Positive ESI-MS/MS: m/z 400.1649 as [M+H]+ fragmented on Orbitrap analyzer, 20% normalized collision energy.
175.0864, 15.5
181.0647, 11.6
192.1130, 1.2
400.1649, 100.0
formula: C24H21N3O3
fragments: 181.0647 C13H9O+, 175.0864 C10H11N2O+
rdbe: 16
smiles: Cn1cc(-c2ccco2)nc1CCNC(=O)C1c2ccccc2Oc2ccccc21
